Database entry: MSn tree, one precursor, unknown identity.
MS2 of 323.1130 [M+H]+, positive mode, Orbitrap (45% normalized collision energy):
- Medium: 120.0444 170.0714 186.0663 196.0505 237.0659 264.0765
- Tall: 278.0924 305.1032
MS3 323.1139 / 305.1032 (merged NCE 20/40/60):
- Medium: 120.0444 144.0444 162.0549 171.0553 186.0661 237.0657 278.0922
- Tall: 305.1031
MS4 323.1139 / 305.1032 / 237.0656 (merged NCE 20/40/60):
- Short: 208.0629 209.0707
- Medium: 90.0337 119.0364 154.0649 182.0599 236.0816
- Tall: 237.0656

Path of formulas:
C17H15N4O3+, minus H2O gives C17H13N4O2+
Formula:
C17H14N4O3
Candidate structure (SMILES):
O=C(O)c1ccccc1Nc1ccnc(Nc2cccc(O)c2)n1
Putative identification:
4-anilinopyrimidine 8c
